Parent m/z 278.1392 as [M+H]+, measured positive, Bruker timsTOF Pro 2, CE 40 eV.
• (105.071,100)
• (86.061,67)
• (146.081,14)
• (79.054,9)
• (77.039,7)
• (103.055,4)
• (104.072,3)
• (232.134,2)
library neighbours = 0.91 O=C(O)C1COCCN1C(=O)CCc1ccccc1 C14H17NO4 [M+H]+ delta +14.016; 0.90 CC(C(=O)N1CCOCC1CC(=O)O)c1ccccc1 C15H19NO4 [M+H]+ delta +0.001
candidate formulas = C15H19NO4 (+1.9 ppm), C12H20FNO5 (-2.3 ppm), C9H20N5O3P (+5.6 ppm), C16H20FNS (+6.8 ppm), C6H18F3N7S (+8.2 ppm); 15 CHNOPSFCl formulas within 10 ppm
formula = C15H19NO4
precursor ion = C15H20NO4+
rdbe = 7
smiles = O=C(Cc1ccc(C)cc1)N1CCOCC1CC(=O)O
